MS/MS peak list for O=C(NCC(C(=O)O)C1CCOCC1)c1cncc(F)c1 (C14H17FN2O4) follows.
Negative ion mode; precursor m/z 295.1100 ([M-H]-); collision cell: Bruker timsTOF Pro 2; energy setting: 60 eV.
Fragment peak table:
69.015:3 76.019:25 96.025:100 125.062:4 139.028:4
